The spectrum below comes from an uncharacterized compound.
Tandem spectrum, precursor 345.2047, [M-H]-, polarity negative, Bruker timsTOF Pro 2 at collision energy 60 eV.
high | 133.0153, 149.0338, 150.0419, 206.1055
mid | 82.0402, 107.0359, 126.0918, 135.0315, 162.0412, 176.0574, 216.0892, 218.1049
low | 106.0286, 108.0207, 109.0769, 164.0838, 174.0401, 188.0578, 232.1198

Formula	C17H26N6O2
Smiles	n1cc2c(=O)[nH]c(N3CCCC(C(=O)NCC)C3)nc2n1C(C)(C)C
Name	1-{1-tert-butyl-4-oxo-1H,4H,5H-pyrazolo[3,4-d]pyrimidin-6-yl}-N-ethylpiperidine-3-carboxamide
